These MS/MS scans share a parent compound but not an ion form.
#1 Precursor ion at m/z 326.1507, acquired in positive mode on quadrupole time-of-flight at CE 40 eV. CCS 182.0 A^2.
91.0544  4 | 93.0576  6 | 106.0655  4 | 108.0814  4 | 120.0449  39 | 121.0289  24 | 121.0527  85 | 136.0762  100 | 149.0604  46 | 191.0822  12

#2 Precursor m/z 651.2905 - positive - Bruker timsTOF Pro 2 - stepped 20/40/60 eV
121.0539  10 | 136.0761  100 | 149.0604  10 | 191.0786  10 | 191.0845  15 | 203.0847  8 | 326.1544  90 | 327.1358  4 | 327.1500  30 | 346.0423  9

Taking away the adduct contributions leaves 325.1434 from 326.1507 as [M+H]+; 325.1416 from 651.2905 as [2M+H]+.
{"formula": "C18H19N3O3", "fragments": "from the [2M+H]+ precursor, 136.0761 C8H10NO+, 121.0539 C7H7NO+", "smiles": "CCOc1ccc(-c2nnc(CNc3ccccc3OC)o2)cc1"}
